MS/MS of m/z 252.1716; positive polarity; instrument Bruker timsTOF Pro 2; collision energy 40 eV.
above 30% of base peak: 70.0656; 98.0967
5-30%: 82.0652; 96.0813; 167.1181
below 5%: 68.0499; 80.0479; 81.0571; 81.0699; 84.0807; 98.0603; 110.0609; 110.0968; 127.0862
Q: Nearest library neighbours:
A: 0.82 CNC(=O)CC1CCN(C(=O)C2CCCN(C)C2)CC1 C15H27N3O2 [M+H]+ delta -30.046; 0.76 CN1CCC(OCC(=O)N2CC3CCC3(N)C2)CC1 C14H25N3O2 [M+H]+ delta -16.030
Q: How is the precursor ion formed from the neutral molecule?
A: [M+H]+
Q: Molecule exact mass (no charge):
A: 251.1634
Q: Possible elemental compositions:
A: C10H22FN3O3 (-0.8 ppm), C11H26NO3P (-2.8 ppm), C12H26ClNO2 (-3.5 ppm), C13H21N3O2 (+3.8 ppm), C8H22ClN7 (+7.2 ppm); 6 CHNOPSFCl formulas within 10 ppm
Q: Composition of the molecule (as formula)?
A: C13H21N3O2
Q: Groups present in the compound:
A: amide; tertiary amine
Q: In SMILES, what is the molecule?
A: O=C(CN(CC(=O)NC1CC1)C1CC1)NC1CC1
Q: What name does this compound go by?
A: N-cyclopropyl-2-{cyclopropyl[(cyclopropylcarbamoyl)methyl]amino}acetamide
